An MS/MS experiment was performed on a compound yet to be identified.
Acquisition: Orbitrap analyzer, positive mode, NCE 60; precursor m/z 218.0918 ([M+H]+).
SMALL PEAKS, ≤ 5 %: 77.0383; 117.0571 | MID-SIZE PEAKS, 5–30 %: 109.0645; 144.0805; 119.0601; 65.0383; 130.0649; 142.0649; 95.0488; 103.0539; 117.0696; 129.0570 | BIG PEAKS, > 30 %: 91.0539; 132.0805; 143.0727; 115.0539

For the [M+H]+ case the neutral comes to 218.0918 - 1.0073 = 217.0845 Da.
The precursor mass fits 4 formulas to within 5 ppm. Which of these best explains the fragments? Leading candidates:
C8H15ClF3N +0.1 ppm, 0%
C6H12ClN7 +1.2 ppm, 4%
C11H11N3O2 -2.8 ppm, 100%
C6H11F4N3O +3.2 ppm, 39%
The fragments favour C11H11N3O2 (-2.8 ppm; RDBE 8).
Key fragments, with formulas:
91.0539 C7H7+, loss of C4H5N3O2
77.0383 C6H5+, loss of C5H7N3O2; phenyl
Proposed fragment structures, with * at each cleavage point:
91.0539 *c1ccc(C)cc1
77.0383 *c1ccc(*)cc1
Result: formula C11H11N3O2, SMILES Cc1ccc(-n2nnc(C(=O)O)c2C)cc1
